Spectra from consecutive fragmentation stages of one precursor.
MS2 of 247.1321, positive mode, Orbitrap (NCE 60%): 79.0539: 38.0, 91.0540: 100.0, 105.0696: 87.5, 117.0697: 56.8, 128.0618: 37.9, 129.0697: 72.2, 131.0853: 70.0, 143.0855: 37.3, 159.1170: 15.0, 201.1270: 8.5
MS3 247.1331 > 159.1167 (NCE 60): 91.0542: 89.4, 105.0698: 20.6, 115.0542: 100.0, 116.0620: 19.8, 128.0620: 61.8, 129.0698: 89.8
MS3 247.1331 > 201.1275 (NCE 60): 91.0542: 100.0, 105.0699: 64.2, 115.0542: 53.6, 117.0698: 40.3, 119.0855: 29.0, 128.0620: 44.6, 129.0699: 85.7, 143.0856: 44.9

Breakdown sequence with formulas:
C15H19O3+ -(C3H4O3)-> C12H15+
C15H19O3+ -(CH2O2)-> C14H17O+
1. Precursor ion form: [M+H-2H2O]+
2. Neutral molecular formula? C15H22O5
3. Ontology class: Terpene lactones
4. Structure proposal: C=C1C(=O)OC2C1CCC(C)C(CCC(=O)O)C2(C)O
